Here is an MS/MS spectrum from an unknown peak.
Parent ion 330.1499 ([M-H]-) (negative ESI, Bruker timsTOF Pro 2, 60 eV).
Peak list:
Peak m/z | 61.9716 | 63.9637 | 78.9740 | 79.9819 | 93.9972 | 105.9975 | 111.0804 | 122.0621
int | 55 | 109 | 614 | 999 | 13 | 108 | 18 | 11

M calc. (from [M-H]-): 330.1499 + 1.0073 = 331.1572 Da
10 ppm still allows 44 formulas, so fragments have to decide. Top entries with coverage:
C11H26FN3O5S -1.6 ppm, 100%
C14H25N3O4S +1.8 ppm, 100%
C9H26ClN7O2S +4.4 ppm, 99%
C9H23F2N7O2S -9.1 ppm, 100%
Candidate C14H25N3O4S preferred (+1.8 ppm, RDBE 4); candidates such as C11H26FN3O5S achieve the same coverage only with more heteroatom kinds.
Main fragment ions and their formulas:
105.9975 C2H4NO2S-, loss of C12H20N2O2
79.9819 H2NO2S-, loss of C14H22N2O2
78.9740 HNO2S-, loss of C14H23N2O2
63.9637 O2S-, loss of C14H24N3O2
61.9716 NOS-, loss of C14H24N2O3
Which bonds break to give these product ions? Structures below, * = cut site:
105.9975 *CCS(N)(=O)=O
79.9819 *S(N)(=O)=O
78.9740 *S(N)(=O)=O
Structure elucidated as C=C(C)C1OCCC1C(=O)N1CCN(CCS(N)(=O)=O)CC1; its formula is C14H25N3O4S.
